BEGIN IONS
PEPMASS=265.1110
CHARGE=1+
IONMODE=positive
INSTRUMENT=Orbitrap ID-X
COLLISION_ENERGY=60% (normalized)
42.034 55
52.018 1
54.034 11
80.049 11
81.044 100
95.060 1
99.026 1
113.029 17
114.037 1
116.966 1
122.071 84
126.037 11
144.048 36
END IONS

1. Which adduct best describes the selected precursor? [M]+
2. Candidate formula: C12H17N4OS+
3. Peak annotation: 144.048 C6H10NOS+, 126.037 C6H8NS+, 122.071 C6H8N3+, 113.029 C5H7NS+
4. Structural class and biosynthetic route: Alkaloids > Nicotinic acid alkaloids
5. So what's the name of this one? thiamine
6. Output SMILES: Cc1ncc(C[n+]2csc(CCO)c2C)c(N)n1
7. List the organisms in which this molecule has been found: Escherichia coli, Homo sapiens, among others
